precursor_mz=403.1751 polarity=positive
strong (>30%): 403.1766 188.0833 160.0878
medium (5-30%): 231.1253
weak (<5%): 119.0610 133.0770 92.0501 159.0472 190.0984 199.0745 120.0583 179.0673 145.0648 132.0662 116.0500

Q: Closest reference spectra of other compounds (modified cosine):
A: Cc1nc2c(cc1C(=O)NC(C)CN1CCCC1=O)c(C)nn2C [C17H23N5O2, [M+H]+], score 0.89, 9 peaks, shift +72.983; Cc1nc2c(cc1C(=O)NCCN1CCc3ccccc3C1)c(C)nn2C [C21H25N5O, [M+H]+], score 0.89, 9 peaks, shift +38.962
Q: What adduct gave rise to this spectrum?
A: [M+H]+
Q: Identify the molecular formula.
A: C21H21F3N4O
Q: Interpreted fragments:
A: 231.1253 C12H15N4O+, 188.0833 C10H10N3O+
Q: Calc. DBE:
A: 12
Q: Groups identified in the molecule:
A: amide, benzene ring, pyridine, pyrazole, trifluoromethyl
Q: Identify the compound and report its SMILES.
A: n1c(C)c2cc(C(=O)NC3CC(c4ccc(C(F)(F)F)cc4)C3)c(C)nc2n1C
Q: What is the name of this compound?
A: 1,3,6-trimethyl-N-[(1r,3r)-3-[4-(trifluoromethyl)phenyl]cyclobutyl]-1H-pyrazolo[3,4-b]pyridine-5-carboxamide
Q: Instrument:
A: Bruker timsTOF Pro 2
Q: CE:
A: 20/40/60 eV combined
Q: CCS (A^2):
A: 209.9
